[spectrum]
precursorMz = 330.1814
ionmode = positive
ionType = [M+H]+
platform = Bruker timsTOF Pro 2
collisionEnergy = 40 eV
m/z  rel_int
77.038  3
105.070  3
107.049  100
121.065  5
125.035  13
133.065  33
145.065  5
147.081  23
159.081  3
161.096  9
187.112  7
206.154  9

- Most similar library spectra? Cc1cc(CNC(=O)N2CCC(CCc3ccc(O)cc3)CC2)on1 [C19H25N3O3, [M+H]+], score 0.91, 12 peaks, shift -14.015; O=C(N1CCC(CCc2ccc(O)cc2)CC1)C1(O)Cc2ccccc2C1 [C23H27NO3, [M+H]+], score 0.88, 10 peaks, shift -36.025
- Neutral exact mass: 329.1739
- Neutral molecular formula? C18H23N3O3
- Functional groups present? phenol, urea, benzene ring, piperidine
- Structure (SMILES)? Cc1cc(NC(=O)N2CCC(CCc3ccc(O)cc3)CC2)on1
